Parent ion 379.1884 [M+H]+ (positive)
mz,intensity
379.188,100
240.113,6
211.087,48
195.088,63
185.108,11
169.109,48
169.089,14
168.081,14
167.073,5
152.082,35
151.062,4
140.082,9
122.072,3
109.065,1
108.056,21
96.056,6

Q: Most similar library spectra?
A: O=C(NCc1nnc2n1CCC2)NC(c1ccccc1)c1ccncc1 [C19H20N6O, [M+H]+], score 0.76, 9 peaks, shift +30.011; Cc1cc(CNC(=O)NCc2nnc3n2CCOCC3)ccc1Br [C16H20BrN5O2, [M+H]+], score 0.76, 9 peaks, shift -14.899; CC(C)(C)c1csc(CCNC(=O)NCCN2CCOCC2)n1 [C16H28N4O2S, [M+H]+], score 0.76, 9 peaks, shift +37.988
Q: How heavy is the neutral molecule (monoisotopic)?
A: 378.1804
Q: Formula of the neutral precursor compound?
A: C20H22N6O2
Q: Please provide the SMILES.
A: O=C(NCc1ccc(-c2ccncc2)cc1)NCc1nnc2n1CCOCC2
Q: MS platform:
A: Bruker timsTOF Pro 2
Q: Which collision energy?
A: stepped 20/40/60 eV
Q: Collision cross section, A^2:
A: 189.0
